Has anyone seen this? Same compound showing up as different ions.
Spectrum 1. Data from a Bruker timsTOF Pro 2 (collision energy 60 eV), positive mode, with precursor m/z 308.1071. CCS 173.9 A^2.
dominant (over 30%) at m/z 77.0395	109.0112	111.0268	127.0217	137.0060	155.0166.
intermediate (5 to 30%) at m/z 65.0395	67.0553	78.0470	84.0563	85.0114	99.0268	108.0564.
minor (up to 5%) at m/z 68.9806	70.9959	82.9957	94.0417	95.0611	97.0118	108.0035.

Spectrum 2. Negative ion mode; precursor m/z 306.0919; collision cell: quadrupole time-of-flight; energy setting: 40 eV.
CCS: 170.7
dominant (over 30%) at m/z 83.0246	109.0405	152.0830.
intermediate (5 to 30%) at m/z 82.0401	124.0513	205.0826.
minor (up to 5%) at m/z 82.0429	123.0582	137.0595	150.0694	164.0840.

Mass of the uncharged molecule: 307.0998 from 308.1071 as [M+H]+; 307.0992 from 306.0919 as [M-H]-.
1. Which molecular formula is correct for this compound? C14H17N3O3S
2. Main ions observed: from the [M-H]- precursor, 152.0830 C7H10N3O-, 124.0513 C5H6N3O-, 109.0405 C5H5N2O-, 83.0246 C3H3N2O-
3. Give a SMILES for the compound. C1CN(Cc2cc(C(=O)O)sc2C)CC1c1noc(C)n1
